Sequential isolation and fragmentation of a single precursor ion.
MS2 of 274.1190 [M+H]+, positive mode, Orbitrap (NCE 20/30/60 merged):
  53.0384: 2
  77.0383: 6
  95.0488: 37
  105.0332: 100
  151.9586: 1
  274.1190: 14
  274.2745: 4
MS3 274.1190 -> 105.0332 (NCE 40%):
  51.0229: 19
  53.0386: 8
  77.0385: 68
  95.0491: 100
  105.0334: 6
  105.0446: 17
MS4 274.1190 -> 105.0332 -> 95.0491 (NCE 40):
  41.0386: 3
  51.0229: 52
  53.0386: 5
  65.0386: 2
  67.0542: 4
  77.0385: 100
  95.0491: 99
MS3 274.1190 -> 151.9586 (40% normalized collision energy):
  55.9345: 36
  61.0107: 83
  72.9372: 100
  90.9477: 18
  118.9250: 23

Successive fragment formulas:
C14H16N3O3+ -(C7H11N3O2)-> C7H5O+
Best-fit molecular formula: C14H15N3O3. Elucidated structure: O=C(c1ccccc1)N1CCC(c2n[nH]c(=O)o2)CC1. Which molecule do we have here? 5-(1-benzoylpiperidin-4-yl)-1,3,4-oxadiazol-2-ol.
